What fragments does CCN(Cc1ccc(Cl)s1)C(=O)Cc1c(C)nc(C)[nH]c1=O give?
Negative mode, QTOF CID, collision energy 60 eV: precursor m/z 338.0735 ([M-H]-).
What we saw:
strong (>30%): 135.057 107.992
medium (5-30%): 163.052 138.038 96.004
weak (<5%): 123.015 110.008
CCS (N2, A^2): 176.3
